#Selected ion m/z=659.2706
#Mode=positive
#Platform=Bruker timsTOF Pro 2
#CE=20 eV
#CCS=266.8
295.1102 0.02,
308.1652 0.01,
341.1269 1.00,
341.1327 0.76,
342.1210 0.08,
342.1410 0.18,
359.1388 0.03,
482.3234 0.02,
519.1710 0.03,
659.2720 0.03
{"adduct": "[2M+Na]+", "formula": "C17H22N2O2S", "rdbe": "8"}
